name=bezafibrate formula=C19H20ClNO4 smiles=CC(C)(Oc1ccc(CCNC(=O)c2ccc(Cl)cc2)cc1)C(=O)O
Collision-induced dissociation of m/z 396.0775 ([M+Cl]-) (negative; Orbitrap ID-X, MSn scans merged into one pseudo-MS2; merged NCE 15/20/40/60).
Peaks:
41.9983	46	CNO-
85.0292	18	C4H5O2-
154.0062	75	C7H5ClNO-
274.0631	73	C15H13ClNO2-
360.0995	100	C19H19ClNO4-
